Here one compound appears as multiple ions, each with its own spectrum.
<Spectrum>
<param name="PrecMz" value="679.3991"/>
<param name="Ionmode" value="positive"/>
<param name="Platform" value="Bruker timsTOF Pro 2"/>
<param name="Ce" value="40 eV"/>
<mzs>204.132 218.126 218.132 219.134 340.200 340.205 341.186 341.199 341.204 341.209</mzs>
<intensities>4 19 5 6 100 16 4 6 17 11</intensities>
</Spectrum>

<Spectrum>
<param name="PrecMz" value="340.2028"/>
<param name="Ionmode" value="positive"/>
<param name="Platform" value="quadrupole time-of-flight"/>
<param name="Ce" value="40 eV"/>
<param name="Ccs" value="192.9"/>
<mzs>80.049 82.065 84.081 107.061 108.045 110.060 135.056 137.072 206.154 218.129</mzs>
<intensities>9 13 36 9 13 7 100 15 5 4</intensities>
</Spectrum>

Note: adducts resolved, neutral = 339.1959 from 679.3991 as [2M+H]+; 339.1955 from 340.2028 as [M+H]+.
Molecular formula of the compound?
C20H25N3O2
What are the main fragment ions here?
from the [M+H]+ precursor, 137.072 C7H9N2O+; 135.056 C7H7N2O+; 108.045 C6H6NO+; 84.081 C5H10N+; 82.065 C5H8N+
Connectivity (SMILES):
C1(Oc2ccc(C)c(C)c2)CCN(C(=O)c2cncnc2CC)CC1
